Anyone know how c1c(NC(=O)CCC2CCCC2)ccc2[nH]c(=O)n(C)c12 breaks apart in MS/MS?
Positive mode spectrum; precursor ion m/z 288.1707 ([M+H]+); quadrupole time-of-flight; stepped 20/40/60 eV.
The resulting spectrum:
**above 30% of base peak** 288.171 [C16H22N3O2+] 164.083 [C8H10N3O+]
**5-30%** 163.075 149.059 165.077 147.056 [C8H7N2O+]
**below 5%** 122.075
Collision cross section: 183.5
